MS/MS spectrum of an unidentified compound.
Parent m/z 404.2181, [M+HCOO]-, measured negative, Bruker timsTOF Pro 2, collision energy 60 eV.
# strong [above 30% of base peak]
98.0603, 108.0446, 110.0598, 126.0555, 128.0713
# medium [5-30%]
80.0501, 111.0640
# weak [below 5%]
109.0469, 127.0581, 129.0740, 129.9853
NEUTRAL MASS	359.2209
PRECURSOR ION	C21H30N3O5-
FRAGMENTS	128.0713 C6H10NO2-, 110.0598 C6H8NO-, 108.0446 C6H6NO-
FORMULA	C20H29N3O3
RDBE	8
GROUPS	amide; tertiary amine; benzene ring; piperidine
SMILES	NC(=O)C1(CNC(=O)C2CCCN(Cc3ccccc3)C2)CCOCC1
